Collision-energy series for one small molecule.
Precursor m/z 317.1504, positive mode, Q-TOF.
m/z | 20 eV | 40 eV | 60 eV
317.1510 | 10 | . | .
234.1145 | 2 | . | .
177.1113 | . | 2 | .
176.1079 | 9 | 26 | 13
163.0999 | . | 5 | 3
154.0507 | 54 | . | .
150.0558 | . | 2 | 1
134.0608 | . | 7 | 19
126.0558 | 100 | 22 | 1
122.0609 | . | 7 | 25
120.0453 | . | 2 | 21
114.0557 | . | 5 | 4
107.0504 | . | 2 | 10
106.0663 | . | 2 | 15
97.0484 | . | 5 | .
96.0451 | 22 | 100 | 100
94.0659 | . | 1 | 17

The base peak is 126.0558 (C6H8NO2+) when the collision energy is low and 96.0451 (C5H6NO+) when it is high.
adduct: [M+H]+
fragments: 176.1079 C11H14NO+, 154.0507 C7H8NO3+, 134.0608 C8H8NO+, 126.0558 C6H8NO2+, 122.0609 C7H8NO+, 120.0453 C7H6NO+, 106.0663 C7H8N+, 96.0451 C5H6NO+
formula: C17H20N2O4
smiles: CCC1CN(C(=O)COCc2cc(C)on2)c2ccccc2O1
